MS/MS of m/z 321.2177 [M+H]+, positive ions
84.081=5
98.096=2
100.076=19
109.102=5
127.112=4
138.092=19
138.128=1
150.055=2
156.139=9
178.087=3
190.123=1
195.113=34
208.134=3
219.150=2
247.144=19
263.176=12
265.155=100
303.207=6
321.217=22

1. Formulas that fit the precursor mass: C18H28N2O3 (+1.3 ppm), C16H33O4P (-3.8 ppm), C13H29ClN6O (+4.0 ppm), C11H25FN8O2 (+6.2 ppm), C15H32N2O3S (-9.2 ppm); 16 CHNOPSFCl formulas within 10 ppm
2. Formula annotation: C18H28N2O3
3. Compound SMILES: CCOc1ccccc1NC(=O)CNC1CC(C)(C)OC1(C)C
4. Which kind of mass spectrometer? Bruker timsTOF Pro 2
5. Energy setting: 20 eV
6. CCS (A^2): 181.8
